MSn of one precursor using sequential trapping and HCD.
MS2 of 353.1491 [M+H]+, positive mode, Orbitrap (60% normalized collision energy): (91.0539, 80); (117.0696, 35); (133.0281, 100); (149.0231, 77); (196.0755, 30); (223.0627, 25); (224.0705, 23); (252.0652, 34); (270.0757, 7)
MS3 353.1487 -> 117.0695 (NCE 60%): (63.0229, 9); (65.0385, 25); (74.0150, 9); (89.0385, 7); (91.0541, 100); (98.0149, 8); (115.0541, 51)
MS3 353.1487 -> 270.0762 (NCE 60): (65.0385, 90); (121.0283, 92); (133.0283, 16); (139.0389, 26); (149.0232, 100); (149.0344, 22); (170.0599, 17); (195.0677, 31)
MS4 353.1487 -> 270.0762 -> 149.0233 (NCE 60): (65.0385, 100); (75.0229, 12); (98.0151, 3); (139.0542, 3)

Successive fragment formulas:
C20H21N2O4+ -(C5H9N)-> C15H12NO4+ -(C7H7NO)-> C8H5O3+
{"formula": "C20H20N2O4", "smiles": "O=C(O)c1cccc(C(=O)Nc2cccc(C(=O)N3CCCCC3)c2)c1"}
